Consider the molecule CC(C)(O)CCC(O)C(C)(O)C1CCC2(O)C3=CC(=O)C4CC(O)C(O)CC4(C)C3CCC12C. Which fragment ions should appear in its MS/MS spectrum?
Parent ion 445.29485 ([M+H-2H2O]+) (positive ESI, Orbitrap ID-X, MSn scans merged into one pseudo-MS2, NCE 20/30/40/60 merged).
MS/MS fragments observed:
69.06958 61 C5H9+
81.06948 44 C6H9+
99.07998 29 C6H11O+
123.08033 32 C8H11O+
165.12735 31 C11H17O+
215.14304 17 C15H19O+
301.18085 36 C19H25O3+
371.22167 100 C23H31O4+
427.28629 68 C27H39O4+
445.29657 55 C27H41O5+
